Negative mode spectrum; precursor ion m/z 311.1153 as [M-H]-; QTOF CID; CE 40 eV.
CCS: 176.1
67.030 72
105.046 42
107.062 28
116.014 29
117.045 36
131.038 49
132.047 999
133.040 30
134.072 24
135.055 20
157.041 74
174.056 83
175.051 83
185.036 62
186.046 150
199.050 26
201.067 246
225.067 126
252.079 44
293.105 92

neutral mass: 312.1222
candidate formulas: C16H16N4O3 (+1.1 ppm), C13H23ClF2N2S (-4.1 ppm), C8H21ClN8OS (-7.0 ppm), C11H22FN2O5P (-7.9 ppm); 41 CHNOPSFCl formulas within 10 ppm
formula: C16H16N4O3
smiles: Cc1nc2ccc(C(=O)NC3CC(O)C3n3cccn3)cc2o1
